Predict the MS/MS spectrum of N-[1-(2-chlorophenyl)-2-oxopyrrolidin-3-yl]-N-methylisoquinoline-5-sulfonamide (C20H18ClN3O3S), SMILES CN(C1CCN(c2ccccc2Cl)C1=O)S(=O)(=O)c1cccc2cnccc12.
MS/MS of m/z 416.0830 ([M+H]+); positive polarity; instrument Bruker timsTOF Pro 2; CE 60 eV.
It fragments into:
- over 30%: 129.058
- 5 to 30%: 128.050; 140.026; 146.061; 194.037
- up to 5%: 102.046; 118.065; 157.077
